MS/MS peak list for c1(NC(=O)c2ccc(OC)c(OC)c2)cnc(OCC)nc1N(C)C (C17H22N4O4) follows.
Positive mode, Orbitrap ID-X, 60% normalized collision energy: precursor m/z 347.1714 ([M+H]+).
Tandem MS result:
strong (>30%): 165.0544
medium (5-30%): 71.0600 79.0538 122.0359 137.0594 155.0699
weak (<5%): 77.0382 94.0408 95.0487 109.0644 285.0993 301.1302
